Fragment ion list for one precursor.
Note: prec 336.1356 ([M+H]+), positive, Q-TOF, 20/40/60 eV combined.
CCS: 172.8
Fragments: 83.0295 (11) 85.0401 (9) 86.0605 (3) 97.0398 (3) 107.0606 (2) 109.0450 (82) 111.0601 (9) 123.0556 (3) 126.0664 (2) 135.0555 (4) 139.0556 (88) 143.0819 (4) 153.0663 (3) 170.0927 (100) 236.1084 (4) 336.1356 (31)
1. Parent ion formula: C16H19FN3O4+
2. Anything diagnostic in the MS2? 109.0450 = fluorobenzyl
3. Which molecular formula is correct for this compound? C16H18FN3O4
4. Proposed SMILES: c1(OC2COCC2NC(=O)Cc2cc(F)ccc2OC)cn[nH]c1
5. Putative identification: 2-(5-fluoro-2-methoxyphenyl)-N-[(3S,4S)-4-(1H-pyrazol-4-yloxy)oxolan-3-yl]acetamide
